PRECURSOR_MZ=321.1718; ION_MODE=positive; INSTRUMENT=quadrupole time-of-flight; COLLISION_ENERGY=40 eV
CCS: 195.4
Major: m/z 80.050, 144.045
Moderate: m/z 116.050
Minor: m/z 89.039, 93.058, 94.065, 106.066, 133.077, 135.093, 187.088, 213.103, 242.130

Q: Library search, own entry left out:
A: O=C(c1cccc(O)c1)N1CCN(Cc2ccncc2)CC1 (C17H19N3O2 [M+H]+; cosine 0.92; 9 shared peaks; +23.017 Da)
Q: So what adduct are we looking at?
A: [M+H]+
Q: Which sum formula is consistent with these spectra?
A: C19H20N4O
Q: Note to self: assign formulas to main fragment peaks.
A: 144.045 C9H6NO+, 116.050 C8H6N+, 80.050 C5H6N+
Q: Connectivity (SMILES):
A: Cc1cc(C#N)ccc1C(=O)N1CCN(Cc2ccncc2)CC1
